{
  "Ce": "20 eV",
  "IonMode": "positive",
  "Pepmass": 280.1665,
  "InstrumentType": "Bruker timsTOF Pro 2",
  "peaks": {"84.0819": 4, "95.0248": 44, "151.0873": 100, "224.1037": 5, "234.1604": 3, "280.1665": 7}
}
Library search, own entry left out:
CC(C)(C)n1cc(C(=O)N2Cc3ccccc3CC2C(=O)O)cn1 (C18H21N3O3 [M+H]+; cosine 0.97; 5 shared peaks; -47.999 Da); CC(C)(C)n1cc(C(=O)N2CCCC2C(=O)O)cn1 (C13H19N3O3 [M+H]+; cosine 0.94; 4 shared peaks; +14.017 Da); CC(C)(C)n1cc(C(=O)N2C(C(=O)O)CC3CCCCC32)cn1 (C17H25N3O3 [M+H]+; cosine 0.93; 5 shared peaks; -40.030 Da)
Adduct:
[M+H]+
Formula:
C14H21N3O3
Candidate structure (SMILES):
CC(C)(C)n1cc(C(=O)N2CCCCC2C(=O)O)cn1
